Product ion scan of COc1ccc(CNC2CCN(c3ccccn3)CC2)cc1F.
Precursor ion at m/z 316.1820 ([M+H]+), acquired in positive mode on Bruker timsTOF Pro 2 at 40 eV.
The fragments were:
<pre>
77.0383 4 [C6H5+]
105.0339 4 [C7H5O+]
107.0607 10 [C6H7N2+]
133.0759 2 [C8H9N2+]
139.0558 100 [C8H8FO+]
161.1075 2 [C10H13N2+]
</pre>
CCS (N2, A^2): 173.2
